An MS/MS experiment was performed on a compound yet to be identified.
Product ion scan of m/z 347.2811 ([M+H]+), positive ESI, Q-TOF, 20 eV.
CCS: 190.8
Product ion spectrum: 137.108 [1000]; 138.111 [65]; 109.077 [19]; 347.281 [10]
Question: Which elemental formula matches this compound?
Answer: C20H34N4O
Question: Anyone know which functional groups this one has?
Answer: amide; tertiary amine; piperidine; pyrazole
Question: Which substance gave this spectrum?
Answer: 2-cyclopentyl-N-{1-[(1-ethyl-3,5-dimethyl-1H-pyrazol-4-yl)methyl]piperidin-4-yl}acetamide
Question: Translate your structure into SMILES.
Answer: CCn1nc(C)c(CN2CCC(NC(=O)CC3CCCC3)CC2)c1C
